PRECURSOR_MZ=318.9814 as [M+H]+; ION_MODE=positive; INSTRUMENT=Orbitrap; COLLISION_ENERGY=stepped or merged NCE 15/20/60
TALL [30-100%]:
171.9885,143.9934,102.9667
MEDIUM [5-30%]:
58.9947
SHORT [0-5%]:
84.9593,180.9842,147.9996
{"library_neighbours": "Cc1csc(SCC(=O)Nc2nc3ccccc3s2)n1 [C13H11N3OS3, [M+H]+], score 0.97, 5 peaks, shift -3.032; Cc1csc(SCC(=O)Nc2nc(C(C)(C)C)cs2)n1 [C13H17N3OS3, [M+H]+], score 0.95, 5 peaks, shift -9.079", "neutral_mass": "317.9737", "formula": "C9H10N4OS4", "precursor_ion": "C9H11N4OS4+", "smiles": "CSc1nnc(NC(=O)CSc2nc(C)cs2)s1"}
